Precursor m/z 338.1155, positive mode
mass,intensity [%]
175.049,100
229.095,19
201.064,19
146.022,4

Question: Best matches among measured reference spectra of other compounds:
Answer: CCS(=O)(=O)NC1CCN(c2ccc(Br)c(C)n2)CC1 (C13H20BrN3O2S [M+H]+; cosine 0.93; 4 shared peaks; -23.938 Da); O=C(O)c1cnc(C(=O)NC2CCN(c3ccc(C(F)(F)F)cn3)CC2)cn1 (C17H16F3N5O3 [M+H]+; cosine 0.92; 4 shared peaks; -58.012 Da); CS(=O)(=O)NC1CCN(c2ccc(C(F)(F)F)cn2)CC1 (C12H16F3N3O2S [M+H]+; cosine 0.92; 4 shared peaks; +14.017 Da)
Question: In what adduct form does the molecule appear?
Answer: [M+H]+
Question: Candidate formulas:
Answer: C13H18F3N3O2S (+3.1 ppm), C9H17FN7O4P (+5.5 ppm), C18H15N3O4 (+5.8 ppm); 70 CHNOPSFCl formulas within 10 ppm
Question: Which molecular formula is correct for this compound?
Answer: C13H18F3N3O2S
Question: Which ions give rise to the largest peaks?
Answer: 229.095 C11H12F3N2+, 201.064 C9H8F3N2+, 146.022 C6H3F3N+
Question: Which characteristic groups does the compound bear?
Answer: sulfonamide; pyridine; piperidine; trifluoromethyl
Question: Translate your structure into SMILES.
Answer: C1(N(C)S(C)(=O)=O)CCN(c2cc(C(F)(F)F)ccn2)CC1
Question: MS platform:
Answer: Bruker timsTOF Pro 2
Question: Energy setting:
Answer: 40 eV
Question: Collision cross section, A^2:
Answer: 167.8
